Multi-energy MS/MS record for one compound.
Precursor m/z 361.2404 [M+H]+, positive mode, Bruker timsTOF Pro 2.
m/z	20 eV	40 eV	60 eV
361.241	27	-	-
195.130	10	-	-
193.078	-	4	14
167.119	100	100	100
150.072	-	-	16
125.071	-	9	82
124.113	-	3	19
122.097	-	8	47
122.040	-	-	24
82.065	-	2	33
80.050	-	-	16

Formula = C20H29FN4O
Smiles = C1CC1N1CCC(CNC(=O)N2CCC(Nc3ccc(F)cc3)CC2)C1
Name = N-[(1-cyclopropylpyrrolidin-3-yl)methyl]-4-[(4-fluorophenyl)amino]piperidine-1-carboxamide
